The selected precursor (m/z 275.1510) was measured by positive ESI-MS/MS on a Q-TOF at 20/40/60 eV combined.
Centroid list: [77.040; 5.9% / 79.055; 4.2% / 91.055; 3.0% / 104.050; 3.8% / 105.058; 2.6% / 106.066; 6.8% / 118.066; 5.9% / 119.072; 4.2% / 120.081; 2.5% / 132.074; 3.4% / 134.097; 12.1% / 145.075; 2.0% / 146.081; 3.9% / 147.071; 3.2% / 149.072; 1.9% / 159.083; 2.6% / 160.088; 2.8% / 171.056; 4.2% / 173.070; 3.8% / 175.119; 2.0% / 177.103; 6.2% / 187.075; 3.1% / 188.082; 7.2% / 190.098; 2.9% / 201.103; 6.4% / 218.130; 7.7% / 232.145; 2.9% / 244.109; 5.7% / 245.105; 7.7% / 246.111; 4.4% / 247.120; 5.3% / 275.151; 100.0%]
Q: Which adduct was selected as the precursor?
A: [M+H]+
Q: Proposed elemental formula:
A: C14H18N4O2
Q: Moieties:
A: aniline nitrogen; benzene ring; pyrimidine
Q: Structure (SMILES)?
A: CCN(C)c1cccc(Nc2cc(=O)n(C)c(=O)[nH]2)c1
